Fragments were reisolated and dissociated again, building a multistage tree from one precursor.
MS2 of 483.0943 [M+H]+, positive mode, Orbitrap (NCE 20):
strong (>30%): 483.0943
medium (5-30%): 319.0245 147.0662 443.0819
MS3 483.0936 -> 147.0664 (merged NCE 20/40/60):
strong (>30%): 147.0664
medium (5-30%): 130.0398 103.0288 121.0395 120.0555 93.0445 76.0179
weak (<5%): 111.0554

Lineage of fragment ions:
C23H15ClF3N6O+ -(C16H8ClF3N2O)-> C7H7N4+
formula: C23H14ClF3N6O
smiles: [O-][n+]1cccc(-c2nc3c(Cl)cccc3cc2C(Nc2ncnc3cccnc23)C(F)(F)F)c1
name: Seletalisib
